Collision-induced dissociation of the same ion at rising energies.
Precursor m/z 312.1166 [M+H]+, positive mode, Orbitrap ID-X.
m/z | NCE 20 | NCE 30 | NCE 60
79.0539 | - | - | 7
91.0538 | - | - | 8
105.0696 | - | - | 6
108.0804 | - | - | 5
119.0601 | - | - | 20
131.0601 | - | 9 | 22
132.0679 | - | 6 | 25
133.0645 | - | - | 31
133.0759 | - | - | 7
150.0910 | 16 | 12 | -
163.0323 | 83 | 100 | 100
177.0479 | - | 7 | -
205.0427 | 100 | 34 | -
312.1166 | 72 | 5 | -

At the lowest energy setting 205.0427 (C10H9N2OS+) is the base peak; at the highest, 163.0323 (C8H7N2S+) is.
1. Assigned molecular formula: C17H17N3OS
2. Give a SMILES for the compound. Cc1ccc(NC(=O)CSCc2nc3ccccc3[nH]2)cc1
